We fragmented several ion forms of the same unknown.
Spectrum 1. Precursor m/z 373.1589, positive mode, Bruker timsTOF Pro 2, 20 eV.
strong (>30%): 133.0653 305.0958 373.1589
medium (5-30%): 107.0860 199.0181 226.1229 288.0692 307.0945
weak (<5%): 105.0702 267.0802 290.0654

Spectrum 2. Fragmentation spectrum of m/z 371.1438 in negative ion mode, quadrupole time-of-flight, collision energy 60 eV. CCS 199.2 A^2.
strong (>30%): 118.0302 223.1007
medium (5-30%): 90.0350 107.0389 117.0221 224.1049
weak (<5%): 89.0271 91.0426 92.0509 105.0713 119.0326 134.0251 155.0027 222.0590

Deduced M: 372.1516 from 373.1589 as [M+H]+, 372.1511 from 371.1438 as [M-H]-.
Elemental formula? C20H24N2O3S. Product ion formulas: from the [M-H]- precursor, 223.1007 C15H13NO-, 118.0302 C7H4NO-, 117.0221 C7H3NO-, 91.0426 C6H5N-, 90.0350 C6H4N-. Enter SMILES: Cc1ccc(C)c(C(=O)Nc2ccc(S(=O)(=O)NC3CCCC3)cc2)c1. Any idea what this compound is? N-[4-(cyclopentylsulfamoyl)phenyl]-2,5-dimethylbenzamide.
